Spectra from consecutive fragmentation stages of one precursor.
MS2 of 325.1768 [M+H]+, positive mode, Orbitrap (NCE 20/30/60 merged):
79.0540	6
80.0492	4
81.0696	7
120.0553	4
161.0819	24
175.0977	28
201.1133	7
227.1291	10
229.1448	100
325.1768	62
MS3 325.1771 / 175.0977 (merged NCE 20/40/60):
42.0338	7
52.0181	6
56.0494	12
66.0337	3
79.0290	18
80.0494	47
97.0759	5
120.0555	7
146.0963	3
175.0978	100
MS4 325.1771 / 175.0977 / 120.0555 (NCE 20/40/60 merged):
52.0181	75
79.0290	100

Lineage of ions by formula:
C17H21N6O+, minus C8H10N2O gives C9H11N4+, minus C3H5N gives C6H6N3+
FORMULA: C17H20N6O
SMILES: Cc1cc(N2CCCC(COc3ncccn3)C2)n2nccc2n1
